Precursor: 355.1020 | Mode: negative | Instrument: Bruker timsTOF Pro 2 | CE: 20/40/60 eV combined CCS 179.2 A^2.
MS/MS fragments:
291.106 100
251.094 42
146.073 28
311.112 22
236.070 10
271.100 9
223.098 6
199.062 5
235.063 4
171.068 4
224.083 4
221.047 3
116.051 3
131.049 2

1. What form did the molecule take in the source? [M-H]-
2. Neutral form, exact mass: 356.1096
3. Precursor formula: C15H14F3N4O3-
4. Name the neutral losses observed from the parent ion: CO2 (carbon dioxide) to 311.112
5. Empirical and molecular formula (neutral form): C15H15F3N4O3
6. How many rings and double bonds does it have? 9
7. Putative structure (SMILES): OC(=O)C1(C(F)(F)F)CCN(C(=O)c2cnc3cc(C)nn3c2C)C1
